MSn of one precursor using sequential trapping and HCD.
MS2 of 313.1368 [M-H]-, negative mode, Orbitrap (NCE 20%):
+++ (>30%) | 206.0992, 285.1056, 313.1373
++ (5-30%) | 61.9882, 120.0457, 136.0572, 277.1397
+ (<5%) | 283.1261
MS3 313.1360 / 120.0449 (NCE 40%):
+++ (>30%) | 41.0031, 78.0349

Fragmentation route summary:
C18H18FN2O2-, minus C11H12FNO gives C7H6NO-
FORMULA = C18H19FN2O2
SMILES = O=C(NCc1ccc(C)c(F)c1)C1CCOC1c1ccncc1
